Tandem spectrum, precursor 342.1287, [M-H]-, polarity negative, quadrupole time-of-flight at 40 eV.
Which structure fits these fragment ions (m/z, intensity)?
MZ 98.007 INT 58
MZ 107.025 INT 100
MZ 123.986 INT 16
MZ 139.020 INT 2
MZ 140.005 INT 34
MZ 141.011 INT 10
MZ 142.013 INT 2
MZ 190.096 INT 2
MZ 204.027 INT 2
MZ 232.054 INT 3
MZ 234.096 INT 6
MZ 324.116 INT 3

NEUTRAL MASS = 343.1354
PRECURSOR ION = C18H20N3O2S-
FRAGMENTS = 232.054 C11H10N3OS-, 140.005 C5H4N2OS-, 123.986 C5H2NOS-, 98.007 C4H4NS-
FORMULA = C18H21N3O2S
RDBE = 10
GROUPS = amide; tertiary amine; benzene ring; pyrrolidine; thiophene
SMILES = NC(=O)c1ccsc1NC(=O)CN1CCCC1Cc1ccccc1
